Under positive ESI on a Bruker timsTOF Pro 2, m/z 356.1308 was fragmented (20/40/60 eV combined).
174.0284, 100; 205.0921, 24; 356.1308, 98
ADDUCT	[M+Na]+
FORMULA	C13H18F3N5O2
FRAGMENTS	205.0921 C7H13F3N2Na+, 174.0284 C6H5N3NaO2+
RDBE	6
SMILES	FC(F)(F)C(C)N1CCN(C(=O)Nc2ccnc(OC)n2)CC1
